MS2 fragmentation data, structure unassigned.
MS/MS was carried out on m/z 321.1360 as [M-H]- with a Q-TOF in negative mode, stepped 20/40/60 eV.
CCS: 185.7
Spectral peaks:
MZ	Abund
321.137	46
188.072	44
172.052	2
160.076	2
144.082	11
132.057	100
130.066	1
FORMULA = C18H18N4O2
RDBE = 12
SMILES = Cc1ccc(C(=O)NCC(=O)Nc2nc3ccccc3[nH]2)cc1C
